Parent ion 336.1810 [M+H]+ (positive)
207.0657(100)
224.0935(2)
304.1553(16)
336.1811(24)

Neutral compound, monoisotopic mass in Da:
335.1733
Formulas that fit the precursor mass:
C19H29NS2 (-1.2 ppm), C18H25NO5 (+1.3 ppm), C16H27F2NO2S (+2.0 ppm), C13H26ClN5O3 (+3.9 ppm), C17H26N3O2P (-7.6 ppm); 28 CHNOPSFCl formulas within 10 ppm
Formula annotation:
C18H25NO5
Parent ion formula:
C18H26NO5+
Major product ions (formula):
304.1553 C17H22NO4+; 207.0657 C11H11O4+
Identify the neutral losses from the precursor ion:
CH4O (methanol) to 304.1553
SMILES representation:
COC1CCCCC1NC(=O)c1cc(C)c(OCC(=O)O)c(C)c1
Molecule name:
2-(4-{[(1S,2S)-2-methoxycyclohexyl]carbamoyl}-2,6-dimethylphenoxy)acetic acid
MS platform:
Bruker timsTOF Pro 2
CE:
20 eV
Collision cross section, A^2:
185.8
